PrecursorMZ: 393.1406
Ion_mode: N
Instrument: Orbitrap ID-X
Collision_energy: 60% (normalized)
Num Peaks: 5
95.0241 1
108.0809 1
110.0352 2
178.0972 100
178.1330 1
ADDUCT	[M-H]-
FORMULA	C18H23FN4O3S
SMILES	C(CNS(=O)(=O)c1ccc(F)c(C)c1)Oc1cc(N2CCCCC2)ncn1
